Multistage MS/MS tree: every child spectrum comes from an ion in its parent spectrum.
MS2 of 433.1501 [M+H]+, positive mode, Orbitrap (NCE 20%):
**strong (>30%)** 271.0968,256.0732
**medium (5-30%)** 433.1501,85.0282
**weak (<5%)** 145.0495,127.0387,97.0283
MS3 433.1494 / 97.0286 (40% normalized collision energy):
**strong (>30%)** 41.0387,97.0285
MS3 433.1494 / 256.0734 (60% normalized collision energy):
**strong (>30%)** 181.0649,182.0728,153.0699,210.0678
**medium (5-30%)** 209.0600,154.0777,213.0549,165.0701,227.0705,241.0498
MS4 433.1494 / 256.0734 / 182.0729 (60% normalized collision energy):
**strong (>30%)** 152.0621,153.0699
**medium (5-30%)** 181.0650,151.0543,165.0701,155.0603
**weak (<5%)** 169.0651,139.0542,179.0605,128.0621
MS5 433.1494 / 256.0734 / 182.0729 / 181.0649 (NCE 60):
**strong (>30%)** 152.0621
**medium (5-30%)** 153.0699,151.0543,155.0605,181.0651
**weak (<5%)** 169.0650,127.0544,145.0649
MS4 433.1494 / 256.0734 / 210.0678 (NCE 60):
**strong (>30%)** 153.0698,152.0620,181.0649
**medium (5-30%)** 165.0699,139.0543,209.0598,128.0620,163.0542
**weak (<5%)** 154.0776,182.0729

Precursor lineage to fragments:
C22H25O9+, minus C17H20O7 gives C5H5O2+
C22H25O9+, minus C7H13O5 gives C15H12O4+, minus C2H2O3 gives C13H10O+, minus H gives C13H9O+
C22H25O9+, minus C7H13O5 gives C15H12O4+, minus CH2O2 gives C14H10O2+
{"formula": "C22H24O9", "class": "Benzenoids / Anthracenes", "np_class": "Polyketides > Polycyclic aromatic polyketides > Anthraquinones and anthrones", "smiles": "COc1c(O)ccc2c1C(=O)c1c(O)cc(C)cc1C2C1OC(CO)C(O)C(O)C1O", "name": "Homonataloin B"}
